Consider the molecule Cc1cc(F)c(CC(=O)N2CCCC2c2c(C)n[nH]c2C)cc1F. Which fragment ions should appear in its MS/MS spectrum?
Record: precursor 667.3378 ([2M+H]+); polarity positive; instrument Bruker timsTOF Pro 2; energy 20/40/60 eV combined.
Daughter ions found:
m/z | RA % | Annotation
70.0657 | 18 | C4H8N+
334.1728 | 100 | C18H22F2N3O+
Collision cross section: 242.5
